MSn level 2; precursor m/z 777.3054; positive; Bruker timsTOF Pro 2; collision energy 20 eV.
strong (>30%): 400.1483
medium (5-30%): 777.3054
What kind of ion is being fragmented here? [2M+Na]+. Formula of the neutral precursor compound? C18H23N3O6.
